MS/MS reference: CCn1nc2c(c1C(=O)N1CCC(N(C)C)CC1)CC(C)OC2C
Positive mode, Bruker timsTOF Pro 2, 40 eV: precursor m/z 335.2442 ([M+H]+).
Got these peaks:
163.087 100
207.113 74
135.056 18
CCS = 185.5
